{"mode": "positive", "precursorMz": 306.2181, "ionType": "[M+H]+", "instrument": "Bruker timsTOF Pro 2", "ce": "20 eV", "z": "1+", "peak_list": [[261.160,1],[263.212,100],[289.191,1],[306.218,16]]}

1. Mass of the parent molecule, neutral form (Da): 305.2103
2. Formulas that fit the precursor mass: C17H27N3O2 (+1.6 ppm), C14H28FN3O3 (-2.1 ppm), C10H24FN9O (+6.7 ppm), C14H31N3O2S (-9.4 ppm), C15H26F3N3 (+9.6 ppm); 9 CHNOPSFCl formulas within 10 ppm
3. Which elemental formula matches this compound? C17H27N3O2
4. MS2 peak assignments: 263.212 C16H27N2O+
5. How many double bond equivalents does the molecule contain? 6
6. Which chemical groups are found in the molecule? tertiary amine; urea; benzene ring
7. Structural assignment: Cc1cccc(C)c1OCCCN1CCCN(C(N)=O)CC1
